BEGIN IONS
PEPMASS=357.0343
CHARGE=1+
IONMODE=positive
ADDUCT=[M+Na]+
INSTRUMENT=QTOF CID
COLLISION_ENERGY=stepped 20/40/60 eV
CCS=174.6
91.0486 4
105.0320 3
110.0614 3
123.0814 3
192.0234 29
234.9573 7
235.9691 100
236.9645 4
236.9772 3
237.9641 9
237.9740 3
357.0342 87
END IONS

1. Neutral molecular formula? C15H14N2O3S2
2. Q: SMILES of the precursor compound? COc1cccc(CS(=O)Cc2noc(-c3ccsc3)n2)c1
3. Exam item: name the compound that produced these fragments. 3-{[(3-methoxyphenyl)methanesulfinyl]methyl}-5-(thiophen-3-yl)-1,2,4-oxadiazole
